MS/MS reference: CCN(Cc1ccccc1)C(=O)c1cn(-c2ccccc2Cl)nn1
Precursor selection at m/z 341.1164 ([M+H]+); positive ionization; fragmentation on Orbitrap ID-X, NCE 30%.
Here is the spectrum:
81.033 (2)
91.054 (100)
144.080 (2)
145.088 (2)
180.021 (5)
180.057 (6)
207.104 (2)
242.073 (2)
256.052 (29)
295.100 (6)
341.115 (4)
